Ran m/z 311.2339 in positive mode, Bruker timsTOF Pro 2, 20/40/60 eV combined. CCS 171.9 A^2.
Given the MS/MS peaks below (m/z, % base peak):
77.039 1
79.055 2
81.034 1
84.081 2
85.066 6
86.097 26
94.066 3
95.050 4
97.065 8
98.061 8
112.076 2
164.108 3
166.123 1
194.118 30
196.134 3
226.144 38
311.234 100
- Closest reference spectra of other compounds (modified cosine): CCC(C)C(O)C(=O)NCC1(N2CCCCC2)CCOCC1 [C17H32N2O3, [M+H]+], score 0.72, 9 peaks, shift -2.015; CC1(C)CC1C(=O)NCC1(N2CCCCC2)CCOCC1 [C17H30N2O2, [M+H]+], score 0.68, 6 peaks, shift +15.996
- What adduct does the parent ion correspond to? [M+H]+
- Neutral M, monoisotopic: 310.2256
- Formula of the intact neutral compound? C17H30N2O3
- Which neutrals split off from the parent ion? C5H11N (piperidine) to 226.144
- Which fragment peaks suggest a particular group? 84.081 = tetrahydropyridinium (piperidine type)
- Annotated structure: COC(C(=O)NCC1(N2CCCCC2)CCOCC1)C1CC1
